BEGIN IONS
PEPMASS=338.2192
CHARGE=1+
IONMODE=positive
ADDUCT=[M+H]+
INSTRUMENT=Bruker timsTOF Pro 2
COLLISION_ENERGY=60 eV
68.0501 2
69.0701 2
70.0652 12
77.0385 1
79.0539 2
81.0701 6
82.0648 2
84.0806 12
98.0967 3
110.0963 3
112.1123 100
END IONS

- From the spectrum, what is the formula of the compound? C16H27N5O3
- Inferred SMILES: Cc1nn(CC(=O)N2CCN(CC3CCCCN3C)CC2)c(=O)o1
